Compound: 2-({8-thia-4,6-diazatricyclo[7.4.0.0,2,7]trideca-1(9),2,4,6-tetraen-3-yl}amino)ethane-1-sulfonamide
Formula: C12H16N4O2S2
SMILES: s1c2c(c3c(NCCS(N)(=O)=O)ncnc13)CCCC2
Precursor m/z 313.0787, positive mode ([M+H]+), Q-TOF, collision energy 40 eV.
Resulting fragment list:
**s (30-100%)** 204.0597 [C10H10N3S+], 205.0694, 232.0908 [C12H14N3S+], 313.0790 [C12H17N4O2S2+]
**m (5-30%)** 189.0489 [C10H9N2S+], 190.0494, 218.0755 [C11H12N3S+]
**w (0-5%)** 160.0229 [C9H6NS+], 177.0498 [C9H9N2S+], 188.0537
